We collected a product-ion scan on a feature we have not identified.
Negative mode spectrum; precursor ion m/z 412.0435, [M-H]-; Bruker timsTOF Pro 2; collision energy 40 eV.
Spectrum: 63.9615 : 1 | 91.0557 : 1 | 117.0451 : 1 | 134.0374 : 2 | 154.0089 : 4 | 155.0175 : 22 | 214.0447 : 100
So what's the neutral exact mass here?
413.0504
Precursor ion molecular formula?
C19H14N3O4S2-
Annotate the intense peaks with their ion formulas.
214.0447 C11H8N3S-; 155.0175 C7H7O2S-
Assignment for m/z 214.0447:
C11H8N3S-
Which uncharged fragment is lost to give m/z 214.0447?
C8H6O4S
Formula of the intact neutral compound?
C19H15N3O4S2
From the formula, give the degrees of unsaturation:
14
Contained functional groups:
carboxylic acid; aniline nitrogen; sulfonamide; benzene ring; imidazole; thiazole
Q: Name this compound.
3-[(4-{imidazo[2,1-b][1,3]thiazol-6-yl}phenyl)sulfamoyl]-4-methylbenzoic acid
Annotated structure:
Cc1ccc(C(=O)O)cc1S(=O)(=O)Nc1ccc(-c2cn3ccsc3n2)cc1
